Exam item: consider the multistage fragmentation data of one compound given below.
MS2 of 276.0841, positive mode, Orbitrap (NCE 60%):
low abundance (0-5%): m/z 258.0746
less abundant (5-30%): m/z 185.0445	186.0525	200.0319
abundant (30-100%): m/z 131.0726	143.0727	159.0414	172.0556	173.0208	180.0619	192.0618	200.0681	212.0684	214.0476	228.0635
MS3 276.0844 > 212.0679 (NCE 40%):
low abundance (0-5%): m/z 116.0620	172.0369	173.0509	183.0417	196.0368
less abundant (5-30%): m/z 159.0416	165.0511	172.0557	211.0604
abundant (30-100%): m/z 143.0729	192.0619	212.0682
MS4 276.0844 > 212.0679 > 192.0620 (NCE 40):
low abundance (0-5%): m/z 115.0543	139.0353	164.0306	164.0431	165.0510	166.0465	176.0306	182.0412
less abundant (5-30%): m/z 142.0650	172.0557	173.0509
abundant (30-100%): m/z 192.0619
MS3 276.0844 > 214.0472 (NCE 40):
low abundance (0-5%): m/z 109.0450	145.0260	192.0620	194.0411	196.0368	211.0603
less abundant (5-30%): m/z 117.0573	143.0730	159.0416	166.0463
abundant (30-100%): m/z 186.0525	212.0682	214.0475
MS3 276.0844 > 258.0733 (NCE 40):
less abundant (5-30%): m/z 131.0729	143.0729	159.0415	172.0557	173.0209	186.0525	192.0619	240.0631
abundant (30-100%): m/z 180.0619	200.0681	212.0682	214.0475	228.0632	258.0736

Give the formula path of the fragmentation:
C12H13F3NO3+ -(CH4O3)-> C11H9F3N+ -(FH)-> C11H8F2N+
C12H13F3NO3+ -(C2H6O2)-> C10H7F3NO+
C12H13F3NO3+ -(H2O)-> C12H11F3NO2+
Q: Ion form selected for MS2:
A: [M+H]+
Q: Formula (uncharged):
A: C12H12F3NO3
Q: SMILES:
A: O=C(O)c1cc(C(F)(F)F)ccc1N1CCOCC1
